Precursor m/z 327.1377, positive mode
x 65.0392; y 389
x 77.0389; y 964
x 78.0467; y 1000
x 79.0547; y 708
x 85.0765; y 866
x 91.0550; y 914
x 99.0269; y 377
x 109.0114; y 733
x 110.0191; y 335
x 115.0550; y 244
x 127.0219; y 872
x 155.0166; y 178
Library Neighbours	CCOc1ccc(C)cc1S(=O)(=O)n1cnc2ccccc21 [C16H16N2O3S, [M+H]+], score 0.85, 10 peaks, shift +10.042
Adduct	[M+H]+
Neutral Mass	326.1300
Formula	C15H22N2O4S
Fragments	127.0219 C6H7OS+, 110.0191 C6H6S+, 109.0114 C6H5S+, 91.0550 C7H7+, 85.0765 C4H9N2+, 79.0547 C6H7+, 78.0467 C6H6+, 77.0389 C6H5+
Diagnostic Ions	77.0389 = phenyl
Groups	amide; sulfonamide; benzene ring; piperazine
Smiles	C(C)Oc1ccc(C)cc1S(=O)(=O)N1CCN(C(C)=O)CC1
Instrument	Bruker timsTOF Pro 2
Collision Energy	60 eV
Ccs	173.5
